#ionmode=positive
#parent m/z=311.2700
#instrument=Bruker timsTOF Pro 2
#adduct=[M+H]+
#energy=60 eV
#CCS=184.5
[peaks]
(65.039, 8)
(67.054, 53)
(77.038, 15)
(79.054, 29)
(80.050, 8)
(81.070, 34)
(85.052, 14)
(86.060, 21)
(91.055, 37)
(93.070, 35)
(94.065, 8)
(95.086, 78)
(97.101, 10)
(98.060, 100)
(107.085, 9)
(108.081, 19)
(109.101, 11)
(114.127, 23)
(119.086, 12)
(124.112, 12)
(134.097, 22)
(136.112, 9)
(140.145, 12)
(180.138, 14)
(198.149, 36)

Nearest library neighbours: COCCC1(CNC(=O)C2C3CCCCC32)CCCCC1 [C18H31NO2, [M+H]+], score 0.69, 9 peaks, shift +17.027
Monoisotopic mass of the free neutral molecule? 310.2620
Assigned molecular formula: C18H34N2O2
Connectivity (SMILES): CC1(C)CCCN(CCNC(=O)CCCC2CCOCC2)C1
